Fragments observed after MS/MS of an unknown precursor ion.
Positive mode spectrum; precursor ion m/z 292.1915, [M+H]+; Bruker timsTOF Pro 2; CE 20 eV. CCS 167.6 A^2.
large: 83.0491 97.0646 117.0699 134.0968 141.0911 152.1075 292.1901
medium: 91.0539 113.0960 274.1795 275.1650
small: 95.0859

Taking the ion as [M+H]+, the neutral mass is 292.1915 - 1.0073 = 291.1842 Da.
Formula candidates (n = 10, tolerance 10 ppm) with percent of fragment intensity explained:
C10H25N7OS +0.3 ppm, 73%
C17H25NO3 +2.7 ppm, 100%
C11H26N5O2P +6.2 ppm, 73%
Most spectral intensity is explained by C17H25NO3; it sits at +2.7 ppm with RDBE 6.
Proposed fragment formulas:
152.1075 C9H14NO+, loss of C8H12O2
141.0911 C8H13O2+, loss of C9H13NO
134.0968 C9H12N+, loss of C8H14O3
97.0646 C6H9O+, loss of C11H17NO2
83.0491 C5H7O+, loss of C12H19NO2
Result: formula C17H25NO3, SMILES CC(C(=O)NC(CO)Cc1ccccc1)C1CCOCC1
